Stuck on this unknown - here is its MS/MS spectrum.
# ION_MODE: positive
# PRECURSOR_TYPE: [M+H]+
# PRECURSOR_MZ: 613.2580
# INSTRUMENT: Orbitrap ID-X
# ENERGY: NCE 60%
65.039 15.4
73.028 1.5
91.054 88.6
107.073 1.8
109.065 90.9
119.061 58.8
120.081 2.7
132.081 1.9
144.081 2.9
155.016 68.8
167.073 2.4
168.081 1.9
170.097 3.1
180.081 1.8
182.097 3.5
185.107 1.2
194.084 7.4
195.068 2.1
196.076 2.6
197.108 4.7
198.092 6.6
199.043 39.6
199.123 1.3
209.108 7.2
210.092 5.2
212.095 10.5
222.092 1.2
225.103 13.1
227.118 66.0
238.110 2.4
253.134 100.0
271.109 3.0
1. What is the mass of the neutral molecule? 612.2505
2. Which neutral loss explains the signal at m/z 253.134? C16H24O7S
3. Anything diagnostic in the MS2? 91.054 = benzyl/tropylium
4. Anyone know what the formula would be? C32H40N2O8S
5. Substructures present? carbamate; benzene ring; pyridine
6. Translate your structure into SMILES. c1cc(C=Cc2ccc(OCCOCCOCCOS(=O)(=O)c3ccc(C)cc3)nc2)ccc1N(C)C(=O)OC(C)(C)C
